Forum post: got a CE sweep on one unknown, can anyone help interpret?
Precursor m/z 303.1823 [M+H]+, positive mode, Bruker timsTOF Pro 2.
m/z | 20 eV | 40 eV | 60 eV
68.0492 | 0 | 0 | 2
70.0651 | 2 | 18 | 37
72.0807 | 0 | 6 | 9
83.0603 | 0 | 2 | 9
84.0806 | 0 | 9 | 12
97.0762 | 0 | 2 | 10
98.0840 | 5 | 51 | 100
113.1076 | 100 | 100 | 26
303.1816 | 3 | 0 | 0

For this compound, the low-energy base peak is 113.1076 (C6H13N2+) and the high-energy base peak is 98.0840 (C5H10N2+).
FRAGMENTS: 113.1076 C6H13N2+; 98.0840 C5H10N2+; 84.0806 C5H10N+; 70.0651 C4H8N+
FORMULA: C16H22N4O2
SMILES: COc1cc(-c2noc(CN3CCNC(C)C3)n2)ccc1C
